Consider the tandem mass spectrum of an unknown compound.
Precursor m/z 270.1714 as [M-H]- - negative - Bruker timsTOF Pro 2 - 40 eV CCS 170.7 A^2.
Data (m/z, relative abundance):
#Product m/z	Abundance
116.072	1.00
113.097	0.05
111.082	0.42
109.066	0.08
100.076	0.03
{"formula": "C14H25NO4", "name": "3-methyl-2-{2-[(3-methylcyclohexyl)oxy]acetamido}butanoic acid", "smiles": "C(OC1CCCC(C)C1)C(=O)NC(C(=O)O)C(C)C"}
